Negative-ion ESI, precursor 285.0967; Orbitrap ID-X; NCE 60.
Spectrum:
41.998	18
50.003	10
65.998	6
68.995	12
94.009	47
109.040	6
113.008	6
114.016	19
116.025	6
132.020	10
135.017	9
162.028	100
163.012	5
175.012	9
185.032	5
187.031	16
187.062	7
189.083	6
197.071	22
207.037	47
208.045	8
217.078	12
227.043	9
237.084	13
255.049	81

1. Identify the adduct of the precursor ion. [M-H]-
2. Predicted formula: C12H13F3N4O
3. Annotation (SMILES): CCC(C)C1=NN(c2ccc(C(F)(F)F)nn2)C(=O)C1
